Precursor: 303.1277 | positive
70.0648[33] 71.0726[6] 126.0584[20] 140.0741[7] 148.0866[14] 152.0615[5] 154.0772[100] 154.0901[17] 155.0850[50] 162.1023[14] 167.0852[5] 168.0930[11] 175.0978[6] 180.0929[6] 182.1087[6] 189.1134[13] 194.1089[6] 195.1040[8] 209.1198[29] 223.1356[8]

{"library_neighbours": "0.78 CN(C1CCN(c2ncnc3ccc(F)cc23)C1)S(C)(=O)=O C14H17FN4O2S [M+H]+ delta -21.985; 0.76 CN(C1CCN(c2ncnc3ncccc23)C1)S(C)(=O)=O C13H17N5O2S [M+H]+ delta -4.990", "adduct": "[M+H]+", "formula": "C12H19FN4O2S", "fragments": "209.1198 C10H14FN4+, 162.1023 C9H12N3+, 154.0772 C7H9FN3+, 148.0866 C8H10N3+, 70.0648 C4H8N+", "groups": "sulfonamide; pyrrolidine; pyrimidine; aryl fluoride", "name": "N-[1-(6-ethyl-5-fluoropyrimidin-4-yl)pyrrolidin-3-yl]-N-methylmethanesulfonamide", "smiles": "CCc1ncnc(N2CCC(N(C)S(C)(=O)=O)C2)c1F", "instrument": "Orbitrap ID-X", "collision_energy": "NCE 60%"}
